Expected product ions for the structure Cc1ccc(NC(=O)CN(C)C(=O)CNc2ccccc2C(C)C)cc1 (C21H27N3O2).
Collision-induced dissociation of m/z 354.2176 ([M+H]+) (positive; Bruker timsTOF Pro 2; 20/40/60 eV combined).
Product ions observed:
      m/e Abundance       ion
  72.0447        20   C3H6NO+
  91.0548         4     C7H7+
 100.0397        70  C4H6NO2+
 106.0654         3    C7H8N+
 108.0811        10   C7H10N+
 117.0589         3    C8H7N+
 118.0654        33    C8H8N+
 120.0811         4   C8H10N+
 132.0811        24   C9H10N+
 133.0890        83   C9H11N+
 148.1126       100  C10H14N+
 179.1185        87 C10H15N2O+
 219.1132         5 C12H15N2O2+
 247.1445        30 C14H19N2O2+
 354.2174        10 C21H28N3O2+
CCS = 191.6
